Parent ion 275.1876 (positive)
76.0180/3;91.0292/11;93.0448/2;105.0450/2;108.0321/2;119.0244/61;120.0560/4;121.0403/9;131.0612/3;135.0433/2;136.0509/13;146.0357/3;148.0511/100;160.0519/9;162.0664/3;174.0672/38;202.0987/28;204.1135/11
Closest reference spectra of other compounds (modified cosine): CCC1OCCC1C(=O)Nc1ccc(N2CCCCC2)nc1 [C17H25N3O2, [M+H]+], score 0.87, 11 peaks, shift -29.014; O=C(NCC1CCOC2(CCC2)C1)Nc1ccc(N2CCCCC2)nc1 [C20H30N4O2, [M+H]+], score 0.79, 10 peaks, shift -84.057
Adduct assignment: [M+H]+
Molecular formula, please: C15H22N4O
Peak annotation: 174.0672 C9H8N3O+, 148.0511 C7H6N3O+, 119.0244 C6H3N2O+
Structure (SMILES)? n1cc(NC(=O)N2CCCC2)ccc1N1CCCCC1
MS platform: Bruker timsTOF Pro 2
CE: 60 eV
CCS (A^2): 171.1
